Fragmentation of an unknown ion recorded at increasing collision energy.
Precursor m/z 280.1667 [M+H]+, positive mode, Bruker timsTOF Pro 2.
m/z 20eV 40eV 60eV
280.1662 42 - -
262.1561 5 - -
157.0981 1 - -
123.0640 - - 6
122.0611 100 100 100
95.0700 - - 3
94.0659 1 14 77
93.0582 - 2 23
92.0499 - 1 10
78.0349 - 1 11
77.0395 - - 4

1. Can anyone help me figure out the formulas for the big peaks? 122.0611 C7H8NO+, 94.0659 C6H8N+, 93.0582 C6H7N+, 92.0499 C6H6N+, 78.0349 C5H4N+
2. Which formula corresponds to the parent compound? C14H21N3O3
3. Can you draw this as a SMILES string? COc1ccc(CN2CCCC(O)(CC(N)=O)C2)cn1
